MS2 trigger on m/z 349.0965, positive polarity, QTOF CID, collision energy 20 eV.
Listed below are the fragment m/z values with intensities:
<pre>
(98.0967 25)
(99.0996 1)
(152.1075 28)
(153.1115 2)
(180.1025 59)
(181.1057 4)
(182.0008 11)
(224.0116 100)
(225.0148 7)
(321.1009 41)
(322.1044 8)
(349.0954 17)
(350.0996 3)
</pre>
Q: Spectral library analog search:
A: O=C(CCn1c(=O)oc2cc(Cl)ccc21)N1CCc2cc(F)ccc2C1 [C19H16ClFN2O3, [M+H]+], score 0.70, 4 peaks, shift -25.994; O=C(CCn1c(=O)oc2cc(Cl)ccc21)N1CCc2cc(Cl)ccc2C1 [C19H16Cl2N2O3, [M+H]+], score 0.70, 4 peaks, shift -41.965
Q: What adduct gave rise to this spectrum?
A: [M+H-NH3]+
Q: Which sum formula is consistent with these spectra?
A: C17H20ClN3O4
Q: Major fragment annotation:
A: 321.1009 C16H18ClN2O3+; 224.0116 C10H7ClNO3+; 180.1025 C10H14NO2+
Q: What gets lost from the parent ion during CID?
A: CO (carbon monoxide) to 321.1009
Q: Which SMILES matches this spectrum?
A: CN(C(=O)CCn1c(=O)oc2cc(Cl)ccc21)C1(C(N)=O)CCCC1
